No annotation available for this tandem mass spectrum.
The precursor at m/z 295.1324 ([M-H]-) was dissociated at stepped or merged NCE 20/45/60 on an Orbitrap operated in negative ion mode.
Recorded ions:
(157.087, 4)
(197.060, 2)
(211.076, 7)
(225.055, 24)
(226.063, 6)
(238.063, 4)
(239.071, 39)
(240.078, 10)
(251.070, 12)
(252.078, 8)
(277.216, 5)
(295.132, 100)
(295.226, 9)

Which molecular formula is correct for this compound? C19H20O3
What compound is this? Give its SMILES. CC(C)=CCc1c(O)cc2oc3cc(C)cc(O)c3c2c1C
